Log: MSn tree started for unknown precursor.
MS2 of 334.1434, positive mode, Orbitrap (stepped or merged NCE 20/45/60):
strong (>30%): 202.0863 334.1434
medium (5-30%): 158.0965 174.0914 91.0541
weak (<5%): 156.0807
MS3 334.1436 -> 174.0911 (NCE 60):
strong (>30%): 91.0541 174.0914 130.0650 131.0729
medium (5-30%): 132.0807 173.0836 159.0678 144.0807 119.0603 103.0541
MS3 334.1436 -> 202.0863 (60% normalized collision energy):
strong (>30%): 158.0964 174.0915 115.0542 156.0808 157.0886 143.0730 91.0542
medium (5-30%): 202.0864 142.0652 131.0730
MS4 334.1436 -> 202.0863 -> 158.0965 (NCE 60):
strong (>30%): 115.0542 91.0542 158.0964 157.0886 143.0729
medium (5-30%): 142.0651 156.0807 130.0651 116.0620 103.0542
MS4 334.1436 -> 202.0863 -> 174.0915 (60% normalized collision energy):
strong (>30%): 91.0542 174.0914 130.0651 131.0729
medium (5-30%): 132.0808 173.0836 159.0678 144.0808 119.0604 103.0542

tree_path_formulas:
C21H20NO3+ -(C10H8O2)-> C11H12NO+
C21H20NO3+ -(C9H8O)-> C12H12NO2+ -(CO2)-> C11H12N+
C21H20NO3+ -(C9H8O)-> C12H12NO2+ -(CO)-> C11H12NO+
By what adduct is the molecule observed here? [M+H]+. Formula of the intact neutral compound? C21H19NO3. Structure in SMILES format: Cc1ccc2nc(C)cc(C(=O)OC(C)C(=O)c3ccccc3)c2c1.
